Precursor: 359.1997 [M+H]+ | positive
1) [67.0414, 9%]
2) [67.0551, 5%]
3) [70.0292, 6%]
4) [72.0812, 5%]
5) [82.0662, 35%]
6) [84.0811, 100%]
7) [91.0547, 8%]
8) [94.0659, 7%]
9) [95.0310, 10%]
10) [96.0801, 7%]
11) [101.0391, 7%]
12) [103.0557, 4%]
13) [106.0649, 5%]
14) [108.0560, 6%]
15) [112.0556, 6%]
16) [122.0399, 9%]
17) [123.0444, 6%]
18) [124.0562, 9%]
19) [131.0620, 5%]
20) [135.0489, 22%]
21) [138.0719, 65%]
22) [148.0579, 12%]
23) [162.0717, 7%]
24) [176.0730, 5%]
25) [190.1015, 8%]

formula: C18H23FN6O
fragments: 138.0719 C8H9FN+; 84.0811 C5H10N+; 82.0662 C5H8N+
rdbe: 10
groups: amide; secondary amine; aniline nitrogen; benzene ring; piperidine; piperazine; aryl fluoride
smiles: O=C(c1cn(C2CCNCC2)nn1)N1CCN(c2ccc(F)cc2)CC1
instrument: Bruker timsTOF Pro 2
collision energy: 60 eV
ccs: 192.9
